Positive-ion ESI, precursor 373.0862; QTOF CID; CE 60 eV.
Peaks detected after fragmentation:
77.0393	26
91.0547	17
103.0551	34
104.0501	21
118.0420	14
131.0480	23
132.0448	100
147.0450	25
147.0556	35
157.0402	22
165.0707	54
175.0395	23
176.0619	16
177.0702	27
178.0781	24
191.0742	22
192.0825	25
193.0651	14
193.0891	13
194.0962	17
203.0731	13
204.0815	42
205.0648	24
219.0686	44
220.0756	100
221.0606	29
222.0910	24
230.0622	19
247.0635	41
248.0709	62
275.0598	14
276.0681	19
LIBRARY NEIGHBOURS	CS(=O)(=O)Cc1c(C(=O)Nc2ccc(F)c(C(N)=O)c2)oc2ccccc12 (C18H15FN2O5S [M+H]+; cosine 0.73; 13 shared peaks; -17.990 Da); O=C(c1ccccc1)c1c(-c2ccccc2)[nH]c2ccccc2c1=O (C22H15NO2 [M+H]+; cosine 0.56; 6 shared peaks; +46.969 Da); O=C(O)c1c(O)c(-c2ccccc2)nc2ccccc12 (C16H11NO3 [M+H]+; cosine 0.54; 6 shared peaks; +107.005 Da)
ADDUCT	[M+H]+
FORMULA	C18H16N2O5S
FRAGMENTS	248.0709 C16H10NO2+, 220.0756 C15H10NO+, 132.0448 C8H6NO+
SMILES	CS(=O)(=O)Cc1c(C(=O)Nc2cccc(C(N)=O)c2)oc2ccccc12
